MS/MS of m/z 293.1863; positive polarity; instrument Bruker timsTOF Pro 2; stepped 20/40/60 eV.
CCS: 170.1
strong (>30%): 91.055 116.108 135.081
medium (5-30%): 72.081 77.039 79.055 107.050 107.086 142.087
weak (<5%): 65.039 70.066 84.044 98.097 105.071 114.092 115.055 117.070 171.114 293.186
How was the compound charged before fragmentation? [M+H]+. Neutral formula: C16H24N2O3. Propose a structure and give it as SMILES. CCOc1ccccc1CNC(=O)N1CCCOC(C)C1. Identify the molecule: N-[(2-ethoxyphenyl)methyl]-2-methyl-1,4-oxazepane-4-carboxamide.
